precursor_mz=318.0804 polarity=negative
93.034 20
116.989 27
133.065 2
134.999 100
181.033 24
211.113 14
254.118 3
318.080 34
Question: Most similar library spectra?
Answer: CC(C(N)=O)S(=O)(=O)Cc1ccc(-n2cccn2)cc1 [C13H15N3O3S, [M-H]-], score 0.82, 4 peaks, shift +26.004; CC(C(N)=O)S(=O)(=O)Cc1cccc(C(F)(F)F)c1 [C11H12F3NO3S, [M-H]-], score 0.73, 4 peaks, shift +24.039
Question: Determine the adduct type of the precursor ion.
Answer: [M-H]-
Question: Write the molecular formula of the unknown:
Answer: C16H17NO4S
Question: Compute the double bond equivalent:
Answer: 9
Question: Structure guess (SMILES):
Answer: CC(C(N)=O)S(=O)(=O)Cc1ccccc1Oc1ccccc1
Question: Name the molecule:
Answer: 2-[(2-phenoxyphenyl)methanesulfonyl]propanamide
Question: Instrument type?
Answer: Bruker timsTOF Pro 2
Question: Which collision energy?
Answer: 20 eV
Question: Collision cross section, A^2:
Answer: 170.2
